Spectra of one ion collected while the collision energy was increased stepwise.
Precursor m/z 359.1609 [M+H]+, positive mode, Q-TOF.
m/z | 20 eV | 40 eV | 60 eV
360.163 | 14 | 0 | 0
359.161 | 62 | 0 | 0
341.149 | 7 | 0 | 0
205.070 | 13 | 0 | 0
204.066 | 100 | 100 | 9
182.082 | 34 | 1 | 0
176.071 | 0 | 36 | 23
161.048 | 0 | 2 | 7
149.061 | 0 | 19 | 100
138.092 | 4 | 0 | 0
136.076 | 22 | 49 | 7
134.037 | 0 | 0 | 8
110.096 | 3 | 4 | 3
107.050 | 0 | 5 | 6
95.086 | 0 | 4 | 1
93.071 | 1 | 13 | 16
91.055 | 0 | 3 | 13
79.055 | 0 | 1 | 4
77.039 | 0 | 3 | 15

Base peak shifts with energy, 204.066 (C11H10NO3+) first, then 149.061 (C9H9O2+) at the top of the ramp.
Fragment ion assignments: 204.066 C11H10NO3+; 182.082 C9H12NO3+; 176.071 C10H10NO2+; 149.061 C9H9O2+; 136.076 C8H10NO+; 93.071 C7H9+; 91.055 C7H7+; 77.039 C6H5+. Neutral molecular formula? C19H22N2O5. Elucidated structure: C1CN(C(=O)c2cc3cc(OC)c(OC)cc3[nH]2)C2CCCC12C(=O)O.
